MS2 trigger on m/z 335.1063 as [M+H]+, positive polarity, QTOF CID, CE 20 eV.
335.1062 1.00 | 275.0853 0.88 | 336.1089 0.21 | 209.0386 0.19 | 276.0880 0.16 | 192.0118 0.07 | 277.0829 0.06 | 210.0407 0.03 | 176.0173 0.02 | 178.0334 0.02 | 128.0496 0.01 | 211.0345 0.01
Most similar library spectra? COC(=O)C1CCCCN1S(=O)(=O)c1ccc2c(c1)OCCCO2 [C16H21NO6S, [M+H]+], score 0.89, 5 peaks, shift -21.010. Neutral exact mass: 334.0987. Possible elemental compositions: C16H18N2O4S (+0.9 ppm), C14H20F2N2OS2 (+1.5 ppm), C15H20ClFO5 (+2.1 ppm), C16H18F4OS (-7.3 ppm), C10H18ClF3N4O3 (-8.8 ppm); 85 CHNOPSFCl formulas within 10 ppm. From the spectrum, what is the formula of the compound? C16H18N2O4S. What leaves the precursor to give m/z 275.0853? C2H4O2. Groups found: ester; methoxy; sulfonamide; benzene ring; pyridine. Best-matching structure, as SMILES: COC(=O)C1(NS(=O)(=O)c2cccc3cccnc23)CCCC1.
